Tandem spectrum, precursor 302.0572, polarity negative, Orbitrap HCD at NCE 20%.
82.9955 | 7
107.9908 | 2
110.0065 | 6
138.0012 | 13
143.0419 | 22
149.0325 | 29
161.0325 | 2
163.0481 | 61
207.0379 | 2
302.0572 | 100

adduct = [M-H]-
neutral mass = 303.0653
formula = C12H12F3N3OS
rdbe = 7
smiles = Cc1cc(C(F)(F)F)nn1CC(=O)NCc1cccs1
